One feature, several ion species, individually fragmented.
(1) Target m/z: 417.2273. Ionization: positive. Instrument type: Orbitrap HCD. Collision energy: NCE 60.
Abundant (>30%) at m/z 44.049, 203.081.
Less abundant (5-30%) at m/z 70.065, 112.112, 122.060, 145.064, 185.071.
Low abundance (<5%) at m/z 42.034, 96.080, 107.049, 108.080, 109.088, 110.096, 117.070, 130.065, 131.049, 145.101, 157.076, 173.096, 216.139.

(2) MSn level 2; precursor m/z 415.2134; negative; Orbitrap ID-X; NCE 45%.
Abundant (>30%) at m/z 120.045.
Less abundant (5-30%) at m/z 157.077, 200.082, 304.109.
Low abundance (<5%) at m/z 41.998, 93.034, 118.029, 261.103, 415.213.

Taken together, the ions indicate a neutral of 416.2200 from 417.2273 as [M+H]+, 416.2207 from 415.2134 as [M-H]-.
Which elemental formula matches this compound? C25H28N4O2
Can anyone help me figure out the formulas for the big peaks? from the [M+H]+ precursor, 145.064 C10H9O+; 122.060 C7H8NO+; 112.112 C7H14N+; 70.065 C4H8N+; 44.049 C2H6N+
Resolved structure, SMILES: Cc1[nH]c(-c2ccccc2)nc1C(=O)NC1CC2(CCN(C)CC2)Oc2ccccc21
